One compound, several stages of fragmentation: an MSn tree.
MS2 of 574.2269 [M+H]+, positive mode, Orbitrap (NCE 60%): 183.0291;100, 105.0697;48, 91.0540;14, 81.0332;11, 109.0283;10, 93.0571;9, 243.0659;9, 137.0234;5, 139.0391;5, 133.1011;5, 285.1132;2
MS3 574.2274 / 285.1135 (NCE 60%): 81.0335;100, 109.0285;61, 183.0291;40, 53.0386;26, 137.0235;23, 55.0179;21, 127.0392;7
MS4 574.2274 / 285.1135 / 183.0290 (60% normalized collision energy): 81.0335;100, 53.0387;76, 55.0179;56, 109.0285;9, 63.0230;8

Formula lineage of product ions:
C33H36NO6S+, minus C16H19NO2S gives C17H17O4+
FORMULA: C33H35NO6S
CLASS: Benzenoids > Benzene and substituted derivatives > Anilides
SMILES: CC(C)c1ccccc1Cc1cc(C(=O)Nc2ccc(S(=O)(=O)c3ccccc3C(C)(C)C)cc2)c(O)c(O)c1O
NAME: TW-37
